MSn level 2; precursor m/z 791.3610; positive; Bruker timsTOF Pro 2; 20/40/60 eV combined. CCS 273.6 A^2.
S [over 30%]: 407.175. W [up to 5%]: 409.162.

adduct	[2M+Na]+
neutral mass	384.1849
formula	C22H25FN2O3
